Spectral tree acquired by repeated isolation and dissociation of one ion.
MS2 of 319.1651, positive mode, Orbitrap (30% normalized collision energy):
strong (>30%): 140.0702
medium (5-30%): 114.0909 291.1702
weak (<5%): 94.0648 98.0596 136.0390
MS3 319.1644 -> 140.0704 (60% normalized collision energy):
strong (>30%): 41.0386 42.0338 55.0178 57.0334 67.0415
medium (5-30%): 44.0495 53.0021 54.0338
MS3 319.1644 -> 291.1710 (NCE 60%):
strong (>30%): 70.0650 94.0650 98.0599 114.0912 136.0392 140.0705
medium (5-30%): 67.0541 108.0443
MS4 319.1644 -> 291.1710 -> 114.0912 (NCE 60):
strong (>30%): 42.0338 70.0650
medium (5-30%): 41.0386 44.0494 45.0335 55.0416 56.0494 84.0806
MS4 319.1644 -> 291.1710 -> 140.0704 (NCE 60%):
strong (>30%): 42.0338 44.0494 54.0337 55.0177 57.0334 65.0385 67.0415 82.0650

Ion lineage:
C17H23N2O4+ -(C10H13NO2)-> C7H10NO2+
C17H23N2O4+ -(CO)-> C16H23N2O3+ -(C10H11NO2)-> C6H12NO+
C17H23N2O4+ -(CO)-> C16H23N2O3+ -(C9H13NO)-> C7H10NO2+
- How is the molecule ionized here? [M+H]+
- Anyone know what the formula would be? C17H22N2O4
- Assigned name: 3-(4-morpholinyl)-1-(2-propoxyphenyl)-2,5-pyrrolidinedione
- Connectivity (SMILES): CCCOc1ccccc1N1C(=O)CC(N2CCOCC2)C1=O
